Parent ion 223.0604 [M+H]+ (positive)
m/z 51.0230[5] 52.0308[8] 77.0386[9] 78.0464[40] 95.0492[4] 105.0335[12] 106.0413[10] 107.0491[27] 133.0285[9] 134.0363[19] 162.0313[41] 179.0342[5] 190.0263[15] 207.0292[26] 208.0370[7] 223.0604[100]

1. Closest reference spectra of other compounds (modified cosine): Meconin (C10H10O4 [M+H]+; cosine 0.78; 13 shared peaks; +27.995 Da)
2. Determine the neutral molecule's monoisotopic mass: 222.0528
3. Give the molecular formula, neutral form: C11H10O5
4. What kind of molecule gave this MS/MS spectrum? Phenylpropanoids and polyketides > Coumarins and derivatives > Hydroxycoumarins
5. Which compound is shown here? Fraxidin
6. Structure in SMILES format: COc1cc2ccc(=O)oc2c(O)c1OC
7. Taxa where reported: Saposhnikovia divaricata, Salsola laricifolia, among others
8. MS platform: Orbitrap ID-X, MSn scans merged into one pseudo-MS2
9. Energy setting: NCE 20/40/45/60 merged
